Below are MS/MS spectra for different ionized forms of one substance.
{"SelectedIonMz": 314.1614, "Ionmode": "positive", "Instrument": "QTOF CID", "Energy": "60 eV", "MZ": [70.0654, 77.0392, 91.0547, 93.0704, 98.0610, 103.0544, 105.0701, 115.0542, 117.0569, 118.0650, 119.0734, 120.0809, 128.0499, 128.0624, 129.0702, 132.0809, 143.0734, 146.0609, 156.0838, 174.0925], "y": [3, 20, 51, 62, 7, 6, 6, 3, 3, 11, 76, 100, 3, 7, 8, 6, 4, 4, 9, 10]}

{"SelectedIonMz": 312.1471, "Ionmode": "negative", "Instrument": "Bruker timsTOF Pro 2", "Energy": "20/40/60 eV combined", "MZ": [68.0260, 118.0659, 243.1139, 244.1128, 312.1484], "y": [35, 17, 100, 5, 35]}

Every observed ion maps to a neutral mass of 313.1541 from 314.1614 as [M+H]+, 313.1544 from 312.1471 as [M-H]-.
Q: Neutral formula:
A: C16H19N5O2
Q: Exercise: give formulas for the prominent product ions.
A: from the [M+H]+ precursor, 120.0809 C8H10N+, 119.0734 C8H9N+, 93.0704 C7H9+, 91.0547 C7H7+, 77.0392 C6H5+
Q: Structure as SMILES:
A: O=C1CCC(C(=O)NCc2ccc(Cn3cncn3)cc2)CN1
